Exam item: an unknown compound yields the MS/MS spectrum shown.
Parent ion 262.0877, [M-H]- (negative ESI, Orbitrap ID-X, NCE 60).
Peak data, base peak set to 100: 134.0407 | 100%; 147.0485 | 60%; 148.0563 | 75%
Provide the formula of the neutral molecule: C14H14FNO3
Tentative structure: CC(C)CN1C(=O)C(=CC(=O)O)c2cccc(F)c21
